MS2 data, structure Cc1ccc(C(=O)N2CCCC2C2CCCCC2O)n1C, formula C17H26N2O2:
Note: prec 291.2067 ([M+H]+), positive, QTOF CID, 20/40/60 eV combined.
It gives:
+++ [over 30%]:
122.060
++ [5 to 30%]:
94.066 152.144 273.197 291.207
CCS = 168.6
